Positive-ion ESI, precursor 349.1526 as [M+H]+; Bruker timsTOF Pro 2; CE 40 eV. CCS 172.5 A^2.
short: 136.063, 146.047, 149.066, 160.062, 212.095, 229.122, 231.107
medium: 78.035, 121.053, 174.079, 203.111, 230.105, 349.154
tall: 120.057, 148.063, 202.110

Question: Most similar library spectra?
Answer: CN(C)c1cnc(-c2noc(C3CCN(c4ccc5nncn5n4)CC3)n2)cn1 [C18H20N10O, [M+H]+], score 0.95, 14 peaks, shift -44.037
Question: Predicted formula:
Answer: C17H16N8O
Question: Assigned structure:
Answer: c1ccc(-c2noc(C3CCN(c4ccc5nncn5n4)CC3)n2)nc1
